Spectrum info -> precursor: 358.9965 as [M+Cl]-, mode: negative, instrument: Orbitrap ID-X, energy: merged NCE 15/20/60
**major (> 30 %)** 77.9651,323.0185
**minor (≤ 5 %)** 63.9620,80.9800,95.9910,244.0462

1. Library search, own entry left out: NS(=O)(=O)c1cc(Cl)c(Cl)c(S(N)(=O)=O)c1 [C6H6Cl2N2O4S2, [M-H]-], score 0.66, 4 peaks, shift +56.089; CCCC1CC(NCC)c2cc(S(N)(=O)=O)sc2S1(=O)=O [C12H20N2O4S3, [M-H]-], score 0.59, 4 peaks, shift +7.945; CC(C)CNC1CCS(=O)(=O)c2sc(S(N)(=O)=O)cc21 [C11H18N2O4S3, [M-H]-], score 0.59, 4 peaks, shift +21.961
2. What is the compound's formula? C10H16N2O4S3
3. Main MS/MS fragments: 323.0185 C10H15N2O4S3-; 77.9651 NO2S-; 63.9620 O2S-
4. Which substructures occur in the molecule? sulfone; secondary amine; sulfonamide; thiophene
5. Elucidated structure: CCNC1CC(C)S(=O)(=O)c2sc(S(N)(=O)=O)cc21
6. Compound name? dorzolamide
